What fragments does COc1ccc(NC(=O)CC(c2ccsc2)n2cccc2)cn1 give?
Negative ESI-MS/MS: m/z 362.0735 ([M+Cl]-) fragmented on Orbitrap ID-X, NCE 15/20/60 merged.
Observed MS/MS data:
tall (>30%) | 326.0968 [C17H16N3O2S-],66.0343 [C4H4N-]
medium (5-30%) | 135.0192,108.0322,362.0737,244.0302,176.0531 [C10H10NS-]
